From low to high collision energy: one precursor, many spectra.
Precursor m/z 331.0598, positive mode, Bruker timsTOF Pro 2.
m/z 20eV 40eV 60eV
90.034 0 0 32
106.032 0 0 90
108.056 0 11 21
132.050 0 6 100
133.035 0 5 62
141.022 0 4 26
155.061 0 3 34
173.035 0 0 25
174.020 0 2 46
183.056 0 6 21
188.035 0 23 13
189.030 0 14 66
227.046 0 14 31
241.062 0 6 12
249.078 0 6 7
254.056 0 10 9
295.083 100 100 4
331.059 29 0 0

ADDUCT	[M+H]+
FRAGMENTS	295.083 C15H11N4O3+, 189.030 C9H5N2O3+, 174.020 C9H4NO3+, 173.035 C9H5N2O2+, 141.022 C6H6ClN2+, 90.034 C6H4N+
FORMULA	C15H11ClN4O3
SMILES	Cn1cnc(C=C(Cl)c2nc3cc(C(=O)O)ccc3c(=O)[nH]2)c1
NAME	2-[1-chloro-2-(1-methyl-1H-imidazol-4-yl)ethenyl]-4-oxo-3,4-dihydroquinazoline-7-carboxylic acid
